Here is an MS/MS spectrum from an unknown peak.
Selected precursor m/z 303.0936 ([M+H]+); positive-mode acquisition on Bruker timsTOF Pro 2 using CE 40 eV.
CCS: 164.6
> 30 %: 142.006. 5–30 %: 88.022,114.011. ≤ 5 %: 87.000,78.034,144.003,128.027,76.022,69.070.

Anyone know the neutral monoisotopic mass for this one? 302.0856
Deduce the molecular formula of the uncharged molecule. C13H19ClN2O2S
Q: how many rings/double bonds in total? 5
In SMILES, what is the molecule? Cn1cc(Cl)cc1C(=O)N1CCS(=O)C(C)(C)CC1
